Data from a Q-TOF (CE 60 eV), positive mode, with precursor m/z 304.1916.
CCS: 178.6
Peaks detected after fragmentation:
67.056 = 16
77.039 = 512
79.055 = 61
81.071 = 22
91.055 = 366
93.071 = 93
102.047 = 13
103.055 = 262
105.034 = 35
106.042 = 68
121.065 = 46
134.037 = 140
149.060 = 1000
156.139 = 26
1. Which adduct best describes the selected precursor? [M+H]+
2. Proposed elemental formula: C18H25NO3
3. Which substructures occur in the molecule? amide, phenol, benzene ring, pyrrolidine
4. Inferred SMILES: CCc1ccc(C(=O)N2CCC(C3CCOCC3)C2)c(O)c1
5. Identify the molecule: 5-ethyl-2-[3-(oxan-4-yl)pyrrolidine-1-carbonyl]phenol
